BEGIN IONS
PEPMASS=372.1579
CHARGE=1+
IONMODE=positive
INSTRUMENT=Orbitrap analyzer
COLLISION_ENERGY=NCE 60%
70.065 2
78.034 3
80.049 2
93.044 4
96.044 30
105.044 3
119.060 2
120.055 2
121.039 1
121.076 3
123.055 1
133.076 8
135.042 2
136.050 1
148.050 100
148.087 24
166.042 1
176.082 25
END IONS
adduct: [M+H]+
candidate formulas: C13H23F2N3O7 (+0.6 ppm), C18H22N5O2P (-1.3 ppm), C19H22ClN5O (-1.8 ppm), C12H18F5N7O (+3.6 ppm); 40 CHNOPSFCl formulas within 5 ppm
formula: C19H22ClN5O
smiles: O=c1n(CCCN2CCN(c3cccc(Cl)c3)CC2)nc2ccccn12
name: trazodone
